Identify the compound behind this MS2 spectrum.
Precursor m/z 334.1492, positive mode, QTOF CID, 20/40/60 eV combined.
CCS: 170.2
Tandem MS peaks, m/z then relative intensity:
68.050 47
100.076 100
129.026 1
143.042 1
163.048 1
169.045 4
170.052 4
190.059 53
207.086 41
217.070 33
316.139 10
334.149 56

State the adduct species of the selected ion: [M+H]+
Formula: C13H18F3N5O2
Structure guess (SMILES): COC1CNC(C(=O)NCCNc2nccc(C(F)(F)F)n2)C1
